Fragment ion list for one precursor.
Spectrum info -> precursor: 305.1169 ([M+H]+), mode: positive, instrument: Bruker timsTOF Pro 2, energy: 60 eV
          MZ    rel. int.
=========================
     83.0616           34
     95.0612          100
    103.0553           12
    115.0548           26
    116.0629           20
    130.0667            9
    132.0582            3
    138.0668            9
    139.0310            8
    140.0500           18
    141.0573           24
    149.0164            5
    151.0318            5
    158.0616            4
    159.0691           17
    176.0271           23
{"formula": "C15H17ClN4O", "smiles": "Cc1n[nH]cc1CNC(=O)N1CCc2cc(Cl)ccc2C1"}
